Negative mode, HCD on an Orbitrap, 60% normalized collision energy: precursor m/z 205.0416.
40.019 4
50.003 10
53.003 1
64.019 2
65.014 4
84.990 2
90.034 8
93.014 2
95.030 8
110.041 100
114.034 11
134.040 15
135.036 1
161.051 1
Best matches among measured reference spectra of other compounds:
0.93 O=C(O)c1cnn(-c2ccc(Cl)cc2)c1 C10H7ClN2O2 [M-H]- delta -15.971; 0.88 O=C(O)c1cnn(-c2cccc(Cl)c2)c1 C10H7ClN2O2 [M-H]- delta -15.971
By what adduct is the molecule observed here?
[M-H]-
Which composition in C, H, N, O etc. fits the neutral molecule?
C10H7FN2O2
What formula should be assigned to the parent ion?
C10H6FN2O2-
Annotate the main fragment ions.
95.030 C6H4F-; 65.014 C3HN2-; 50.003 C3N-
Compound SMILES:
O=C(O)c1cnn(-c2ccc(F)cc2)c1
What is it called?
1-(4-fluorophenyl)-1H-pyrazole-4-carboxylic acid
